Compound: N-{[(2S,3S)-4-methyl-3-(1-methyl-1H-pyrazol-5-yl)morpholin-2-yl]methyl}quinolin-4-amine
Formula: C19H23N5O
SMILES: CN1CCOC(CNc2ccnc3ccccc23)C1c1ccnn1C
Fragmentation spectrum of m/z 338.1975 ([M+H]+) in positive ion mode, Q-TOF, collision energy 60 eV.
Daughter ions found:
# s (>30%)
156.069 [C10H8N2+] / 157.076 [C10H9N2+]
# m (5-30%)
129.058 [C9H7N+] / 130.065 [C9H8N+] / 122.072 [C6H8N3+]
# w (<5%)
95.061 [C5H7N2+] / 155.061 [C10H7N2+]
